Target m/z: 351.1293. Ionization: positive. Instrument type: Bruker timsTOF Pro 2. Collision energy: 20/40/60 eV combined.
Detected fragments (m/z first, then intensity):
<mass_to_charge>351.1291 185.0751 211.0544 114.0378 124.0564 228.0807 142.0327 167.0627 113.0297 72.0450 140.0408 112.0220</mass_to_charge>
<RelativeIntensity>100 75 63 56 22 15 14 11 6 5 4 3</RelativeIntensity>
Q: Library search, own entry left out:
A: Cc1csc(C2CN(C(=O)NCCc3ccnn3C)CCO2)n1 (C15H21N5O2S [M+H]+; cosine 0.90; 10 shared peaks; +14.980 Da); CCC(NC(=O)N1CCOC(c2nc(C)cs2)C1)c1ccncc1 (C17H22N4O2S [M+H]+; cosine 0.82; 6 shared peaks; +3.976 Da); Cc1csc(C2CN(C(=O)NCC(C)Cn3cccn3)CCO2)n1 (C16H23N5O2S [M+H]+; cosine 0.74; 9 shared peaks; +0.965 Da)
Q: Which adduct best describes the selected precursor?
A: [M+H]+
Q: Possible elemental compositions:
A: C16H19FN4O2S (+2.1 ppm), C15H24ClFN2O2S (-3.1 ppm), C21H19FN2S (-9.4 ppm); 93 CHNOPSFCl formulas within 10 ppm
Q: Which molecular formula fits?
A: C16H19FN4O2S
Q: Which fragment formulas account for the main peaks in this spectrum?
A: 228.0807 C9H14N3O2S+; 211.0544 C9H11N2O2S+; 167.0627 C8H11N2S+; 124.0564 C7H7FN+; 72.0450 C3H6NO+
Q: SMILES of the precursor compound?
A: Cc1csc(C2CN(C(=O)NC(C)c3cncc(F)c3)CCO2)n1
